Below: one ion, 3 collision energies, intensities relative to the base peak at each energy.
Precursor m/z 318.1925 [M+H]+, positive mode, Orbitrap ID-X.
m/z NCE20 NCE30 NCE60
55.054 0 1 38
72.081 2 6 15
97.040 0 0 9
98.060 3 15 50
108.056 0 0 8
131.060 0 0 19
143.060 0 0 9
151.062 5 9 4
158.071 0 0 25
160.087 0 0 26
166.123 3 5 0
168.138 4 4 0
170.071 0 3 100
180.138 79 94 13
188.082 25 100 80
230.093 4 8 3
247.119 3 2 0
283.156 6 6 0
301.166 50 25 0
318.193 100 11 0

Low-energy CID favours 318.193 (C16H24N5O2+), whereas high-energy CID favours 170.071 (C10H8N3+).
1. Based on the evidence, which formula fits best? C16H23N5O2
2. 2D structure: NC(=O)c1nccnc1N1CCC(CC(=O)N2CCCC2)CC1
